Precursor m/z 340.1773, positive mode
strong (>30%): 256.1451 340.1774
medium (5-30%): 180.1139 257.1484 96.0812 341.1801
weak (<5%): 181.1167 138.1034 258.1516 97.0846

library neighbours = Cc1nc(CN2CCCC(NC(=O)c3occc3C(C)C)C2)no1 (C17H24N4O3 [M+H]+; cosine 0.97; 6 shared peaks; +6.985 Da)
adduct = [M+H]+
candidate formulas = C18H21N5O2 (+1.5 ppm), C10H22F5N5O2 (+1.9 ppm), C14H26FNO7 (+2.0 ppm), C10H26ClN9S (-5.9 ppm), C15H31ClNO3P (-8.8 ppm); 34 CHNOPSFCl formulas within 10 ppm
formula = C18H21N5O2
fragments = 256.1451 C15H18N3O+, 180.1139 C9H14N3O+, 96.0812 C6H10N+
smiles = Cc1nc(CN2CCCC(N(C)C(=O)c3ccc(C#N)cc3)C2)no1
name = 4-cyano-N-methyl-N-{1-[(5-methyl-1,2,4-oxadiazol-3-yl)methyl]piperidin-3-yl}benzamide
instrument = Bruker timsTOF Pro 2
collision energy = 20 eV
ccs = 186.8
